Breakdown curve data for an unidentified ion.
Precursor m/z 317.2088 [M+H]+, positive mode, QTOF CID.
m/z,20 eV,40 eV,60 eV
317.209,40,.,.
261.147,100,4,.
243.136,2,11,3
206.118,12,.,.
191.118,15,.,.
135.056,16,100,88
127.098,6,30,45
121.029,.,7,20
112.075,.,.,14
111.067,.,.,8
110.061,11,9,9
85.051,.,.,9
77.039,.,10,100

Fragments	261.147 C12H17N6O+, 243.136 C12H15N6+, 191.118 C11H15N2O+, 135.056 C7H7N2O+, 127.098 C5H11N4+, 121.029 C5H3N3O+
Formula	C16H24N6O
Smiles	CC(C)c1nnc(NC(=O)c2cc(C3CC3)n(C(C)(C)C)n2)[nH]1
